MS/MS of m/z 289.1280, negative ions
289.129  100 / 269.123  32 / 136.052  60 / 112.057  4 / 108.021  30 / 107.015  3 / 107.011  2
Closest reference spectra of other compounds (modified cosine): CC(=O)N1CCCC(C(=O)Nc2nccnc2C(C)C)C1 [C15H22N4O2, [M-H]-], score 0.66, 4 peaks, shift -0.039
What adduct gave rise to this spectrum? [M-H]-
Candidate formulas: C12H17F3N4O (-0.6 ppm), C12H23ClN4S (+7.2 ppm), C12H22F4OS (+8.7 ppm); 23 CHNOPSFCl formulas within 10 ppm
MolecularFormula: C12H17F3N4O
Top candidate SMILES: c1nn(CC)cc1NC(=O)N1CCC(C(F)(F)F)CC1
Which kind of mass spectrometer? Bruker timsTOF Pro 2
Collision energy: 20 eV
Collision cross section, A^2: 167.8
